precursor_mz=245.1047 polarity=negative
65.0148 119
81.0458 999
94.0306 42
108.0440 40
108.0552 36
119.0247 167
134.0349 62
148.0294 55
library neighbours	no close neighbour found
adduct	[M-H]-
formula	C12H14N4O2
groups	amide; methoxy; pyridine; pyrazole
smiles	COc1ccc(CNC(=O)c2cc(C)n[nH]2)cn1
instrument	Bruker timsTOF Pro 2
collision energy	40 eV
ccs	163.6
